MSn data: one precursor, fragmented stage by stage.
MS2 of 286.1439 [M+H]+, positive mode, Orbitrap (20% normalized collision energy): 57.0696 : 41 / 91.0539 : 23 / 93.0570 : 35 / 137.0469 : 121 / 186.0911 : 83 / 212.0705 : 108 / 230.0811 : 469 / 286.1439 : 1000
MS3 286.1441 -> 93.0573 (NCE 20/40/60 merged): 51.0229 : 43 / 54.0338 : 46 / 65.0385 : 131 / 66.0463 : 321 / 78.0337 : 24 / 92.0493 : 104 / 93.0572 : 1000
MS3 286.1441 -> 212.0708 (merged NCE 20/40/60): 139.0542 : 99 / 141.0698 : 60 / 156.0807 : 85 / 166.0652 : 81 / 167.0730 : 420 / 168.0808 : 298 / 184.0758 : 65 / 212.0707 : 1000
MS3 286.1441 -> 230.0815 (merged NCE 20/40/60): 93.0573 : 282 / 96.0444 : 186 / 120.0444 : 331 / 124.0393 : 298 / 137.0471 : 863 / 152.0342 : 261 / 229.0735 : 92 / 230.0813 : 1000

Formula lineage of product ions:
C17H20NO3+ -(C11H13O3)-> C6H7N+
C17H20NO3+ -(C4H10O)-> C13H10NO2+
C17H20NO3+ -(C4H8)-> C13H12NO3+
Q: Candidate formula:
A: C17H19NO3
Q: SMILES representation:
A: CCCCNc1cc(C(=O)O)ccc1Oc1ccccc1
